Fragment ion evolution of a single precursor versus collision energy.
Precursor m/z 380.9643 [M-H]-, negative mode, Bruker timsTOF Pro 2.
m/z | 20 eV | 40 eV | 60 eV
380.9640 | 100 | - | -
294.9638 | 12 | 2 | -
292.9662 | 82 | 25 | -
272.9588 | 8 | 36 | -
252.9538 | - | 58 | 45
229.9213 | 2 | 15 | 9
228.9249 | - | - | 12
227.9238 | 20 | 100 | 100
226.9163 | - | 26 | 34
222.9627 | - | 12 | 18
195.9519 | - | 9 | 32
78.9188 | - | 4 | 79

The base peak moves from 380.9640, C11H9BrF3N4OS-, at the lowest energy to 227.9238, C6H3BrN3S-, at the highest.
Formula: C11H10BrF3N4OS. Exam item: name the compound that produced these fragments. 2-({6-bromo-3H-imidazo[4,5-b]pyridin-2-yl}sulfanyl)-N-(2,2,2-trifluoroethyl)propanamide. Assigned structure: c12ncc(Br)cc1nc(SC(C)C(=O)NCC(F)(F)F)[nH]2.
